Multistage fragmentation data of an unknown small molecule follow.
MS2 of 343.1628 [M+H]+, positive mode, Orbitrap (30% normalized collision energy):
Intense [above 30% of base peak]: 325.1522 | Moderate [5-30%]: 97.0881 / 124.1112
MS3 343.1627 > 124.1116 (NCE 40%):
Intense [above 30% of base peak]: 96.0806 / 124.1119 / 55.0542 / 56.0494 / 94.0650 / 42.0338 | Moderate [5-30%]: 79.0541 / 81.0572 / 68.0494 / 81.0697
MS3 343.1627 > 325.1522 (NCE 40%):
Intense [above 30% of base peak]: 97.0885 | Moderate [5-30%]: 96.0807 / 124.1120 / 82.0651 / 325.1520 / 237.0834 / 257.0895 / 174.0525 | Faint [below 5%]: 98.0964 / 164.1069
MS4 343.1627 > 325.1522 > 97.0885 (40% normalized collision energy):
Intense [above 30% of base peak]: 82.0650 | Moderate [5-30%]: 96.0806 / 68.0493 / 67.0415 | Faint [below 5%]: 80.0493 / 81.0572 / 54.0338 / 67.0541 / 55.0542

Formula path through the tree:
C17H22F3N2O2+ -(C9H8F3NO2)-> C8H14N+
C17H22F3N2O2+ -(H2O)-> C17H20F3N2O+ -(C11H9F3NO)-> C6H11N+
Formula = C17H21F3N2O2
Smiles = CC1(O)CCCN(C2CCN(c3ccccc3C(F)(F)F)C2=O)C1
Name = 3-(3-hydroxy-3-methylpiperidin-1-yl)-1-[2-(trifluoromethyl)phenyl]pyrrolidin-2-one
